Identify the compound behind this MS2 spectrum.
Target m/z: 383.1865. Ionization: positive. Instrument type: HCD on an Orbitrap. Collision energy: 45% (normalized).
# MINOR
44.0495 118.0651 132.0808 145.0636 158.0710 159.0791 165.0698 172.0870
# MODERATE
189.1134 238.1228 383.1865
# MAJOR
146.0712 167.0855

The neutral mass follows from [M+H]+ as 383.1865 - 1.0073 = 382.1792 Da.
How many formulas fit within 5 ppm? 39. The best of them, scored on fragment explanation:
C24H22N4O -0.4 ppm, 100%
C14H20F2N10O +0.7 ppm, 100%
C16H24ClFN8 -1.1 ppm, 99%
C21H23FN4O2 -3.4 ppm, 100%
Equal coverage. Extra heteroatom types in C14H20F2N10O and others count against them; C24H22N4O stands (-0.4 ppm, RDBE 16).
Top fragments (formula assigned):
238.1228 C16H16NO+, loss of C8H7N3
189.1134 C10H13N4+, loss of C14H10O
167.0855 C13H11+, loss of C11H12N4O
146.0712 C8H8N3+, loss of C16H15NO
132.0808 C9H10N+, loss of C15H13N3O
Output: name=2,2-diphenyl-N-{2-[4-(pyridin-3-yl)-1H-pyrazol-1-yl]ethyl}acetamide; formula=C24H22N4O; smiles=O=C(NCCn1cc(-c2cccnc2)cn1)C(c1ccccc1)c1ccccc1
